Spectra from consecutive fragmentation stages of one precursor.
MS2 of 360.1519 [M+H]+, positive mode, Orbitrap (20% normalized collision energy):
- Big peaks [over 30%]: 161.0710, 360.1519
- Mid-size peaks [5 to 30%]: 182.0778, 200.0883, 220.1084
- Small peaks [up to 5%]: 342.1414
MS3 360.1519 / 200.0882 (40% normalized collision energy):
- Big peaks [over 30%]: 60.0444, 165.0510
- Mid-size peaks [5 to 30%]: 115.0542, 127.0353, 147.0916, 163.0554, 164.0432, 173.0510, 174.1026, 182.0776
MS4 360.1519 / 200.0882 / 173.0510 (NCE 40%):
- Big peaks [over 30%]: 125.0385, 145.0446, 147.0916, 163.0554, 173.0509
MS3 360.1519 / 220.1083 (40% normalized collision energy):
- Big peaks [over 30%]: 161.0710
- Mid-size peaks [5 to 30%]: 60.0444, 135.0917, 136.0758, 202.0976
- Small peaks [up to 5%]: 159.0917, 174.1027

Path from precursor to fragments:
C19H20F2N3O2+, minus C9H8N2O gives C10H12F2NO+
C19H20F2N3O2+, minus C8H6F2 gives C11H14N3O2+
Elemental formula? C19H19F2N3O2. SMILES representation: C1(O)CC(c2ccc(F)c(F)c2)N(C(=O)Nc2ccc3c(n2)CCC3)C1.
